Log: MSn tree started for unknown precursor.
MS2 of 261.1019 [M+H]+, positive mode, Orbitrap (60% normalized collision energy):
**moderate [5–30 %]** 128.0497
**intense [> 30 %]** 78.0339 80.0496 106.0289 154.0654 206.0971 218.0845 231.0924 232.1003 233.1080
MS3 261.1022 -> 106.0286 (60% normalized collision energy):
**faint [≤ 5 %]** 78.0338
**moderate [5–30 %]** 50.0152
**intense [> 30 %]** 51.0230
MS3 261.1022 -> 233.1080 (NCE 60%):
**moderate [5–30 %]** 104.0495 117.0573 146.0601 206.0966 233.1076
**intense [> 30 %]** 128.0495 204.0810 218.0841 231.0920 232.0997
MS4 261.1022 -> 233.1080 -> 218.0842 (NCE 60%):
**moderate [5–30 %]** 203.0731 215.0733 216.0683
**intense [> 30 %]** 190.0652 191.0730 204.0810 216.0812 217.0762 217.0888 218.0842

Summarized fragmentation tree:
C17H13N2O+ -(C11H9N)-> C6H4NO+
C17H13N2O+ -(CO)-> C16H13N2+ -(CH3)-> C15H10N2+
Which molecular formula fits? C17H12N2O. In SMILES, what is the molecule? C(=Cc1ccc2ccccc2n1)C(=O)c1ccncc1.
